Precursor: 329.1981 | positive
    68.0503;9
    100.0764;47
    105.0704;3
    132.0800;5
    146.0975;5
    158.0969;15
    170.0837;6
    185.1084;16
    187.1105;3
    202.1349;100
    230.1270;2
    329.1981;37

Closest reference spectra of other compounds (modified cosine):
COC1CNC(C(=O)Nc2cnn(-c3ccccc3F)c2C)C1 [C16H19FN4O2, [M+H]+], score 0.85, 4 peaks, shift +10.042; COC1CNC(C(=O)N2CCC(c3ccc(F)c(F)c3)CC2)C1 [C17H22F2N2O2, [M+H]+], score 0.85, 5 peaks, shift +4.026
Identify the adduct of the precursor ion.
[M+H]+
Formula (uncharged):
C18H24N4O2
What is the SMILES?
COC1CNC(C(=O)Nc2cnn(-c3cc(C)ccc3C)c2C)C1
Compound:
(2R,4R)-N-[1-(2,5-dimethylphenyl)-5-methyl-1H-pyrazol-4-yl]-4-methoxypyrrolidine-2-carboxamide
Instrument:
Bruker timsTOF Pro 2
Collision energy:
stepped 20/40/60 eV
CCS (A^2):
191.0
